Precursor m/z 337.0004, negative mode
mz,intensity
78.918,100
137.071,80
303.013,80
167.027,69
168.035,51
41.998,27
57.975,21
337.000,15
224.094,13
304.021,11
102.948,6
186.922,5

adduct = [M-H]-
formula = C14H15BrN2OS
fragments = 168.035 C7H8N2OS-; 167.027 C7H7N2OS-; 137.071 C7H9N2O-; 78.918 Br-; 41.998 CNO-
diagnostic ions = 78.918 = bromide, 41.998 = cyanate
smiles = CCc1c(C)[nH]c(SCc2ccc(Br)cc2)nc1=O
instrument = Orbitrap ID-X
collision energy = NCE 45
